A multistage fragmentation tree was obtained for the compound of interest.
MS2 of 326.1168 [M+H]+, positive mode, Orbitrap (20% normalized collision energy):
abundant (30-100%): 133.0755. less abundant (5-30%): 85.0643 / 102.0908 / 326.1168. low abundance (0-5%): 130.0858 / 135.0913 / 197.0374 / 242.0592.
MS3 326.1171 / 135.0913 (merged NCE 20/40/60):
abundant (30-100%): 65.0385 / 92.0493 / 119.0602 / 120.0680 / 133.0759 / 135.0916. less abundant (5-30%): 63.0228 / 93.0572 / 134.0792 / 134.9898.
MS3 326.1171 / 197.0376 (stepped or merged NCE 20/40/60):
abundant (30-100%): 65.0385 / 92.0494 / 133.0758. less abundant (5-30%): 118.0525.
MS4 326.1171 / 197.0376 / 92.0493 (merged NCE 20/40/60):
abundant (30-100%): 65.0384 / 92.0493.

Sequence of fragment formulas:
C14H20N3O4S+, minus C6H9NO4S gives C8H11N2+
C14H20N3O4S+, minus C6H11NO2 gives C8H9N2O2S+, minus C2H3NO2S gives C6H6N+
{"formula": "C14H19N3O4S", "smiles": "CN1c2ccccc2N(CC(=O)NCC2CCCO2)S1(=O)=O"}
